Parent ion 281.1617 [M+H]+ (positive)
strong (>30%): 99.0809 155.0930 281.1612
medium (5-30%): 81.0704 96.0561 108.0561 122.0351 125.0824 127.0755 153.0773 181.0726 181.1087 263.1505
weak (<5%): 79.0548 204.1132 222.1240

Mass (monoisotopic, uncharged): 280.1535
What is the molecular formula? C13H20N4O3
Precursor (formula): C13H21N4O3+
Note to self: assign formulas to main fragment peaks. 263.1505 C13H19N4O2+; 181.0726 C7H9N4O2+; 155.0930 C6H11N4O+; 127.0755 C7H11O2+; 122.0351 C5H4N3O+; 99.0809 C6H11O+; 96.0561 C4H6N3+; 81.0704 C6H9+
SMILES: CNC(=O)Cn1cc(NC(=O)C2CCCOC2C)cn1
Which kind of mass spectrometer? Bruker timsTOF Pro 2
Which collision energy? 20/40/60 eV combined
